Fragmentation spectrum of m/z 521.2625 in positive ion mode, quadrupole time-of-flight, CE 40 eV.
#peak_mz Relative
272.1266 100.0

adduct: [2M+Na]+
formula: C14H19NO3
fragments: 272.1266 C14H19NNaO3+
